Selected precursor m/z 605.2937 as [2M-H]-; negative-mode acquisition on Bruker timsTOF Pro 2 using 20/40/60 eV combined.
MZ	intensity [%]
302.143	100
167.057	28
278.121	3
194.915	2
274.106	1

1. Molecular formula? C12H19F2N5O2
2. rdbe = 5
3. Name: 4,4-difluoro-N-{[5-(methoxymethyl)-4H-1,2,4-triazol-3-yl]methyl}-3-methylpiperidine-1-carboxamide
4. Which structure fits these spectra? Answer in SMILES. COCc1nnc(CNC(=O)N2CCC(F)(F)C(C)C2)[nH]1
